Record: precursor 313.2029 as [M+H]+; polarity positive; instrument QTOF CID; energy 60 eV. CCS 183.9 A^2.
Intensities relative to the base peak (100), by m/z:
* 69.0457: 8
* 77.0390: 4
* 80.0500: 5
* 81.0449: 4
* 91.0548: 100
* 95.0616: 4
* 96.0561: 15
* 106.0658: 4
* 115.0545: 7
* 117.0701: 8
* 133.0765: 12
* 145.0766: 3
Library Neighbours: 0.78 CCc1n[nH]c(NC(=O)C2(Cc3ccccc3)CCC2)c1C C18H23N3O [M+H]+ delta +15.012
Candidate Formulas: C18H24N4O (+2.0 ppm), C8H22F2N10O (+3.2 ppm), C18H32S2 (+3.5 ppm), C8H25FN10S (-3.9 ppm), C14H30ClFN2O2 (-7.6 ppm); 20 CHNOPSFCl formulas within 10 ppm
Formula: C18H24N4O
Rdbe: 9
Groups: amide, benzene ring, pyrazole
Name: 2-{4-[(3-benzylcyclopentyl)amino]-1H-pyrazol-1-yl}-N-methylacetamide
Smiles: CNC(=O)Cn1cc(NC2CCC(Cc3ccccc3)C2)cn1
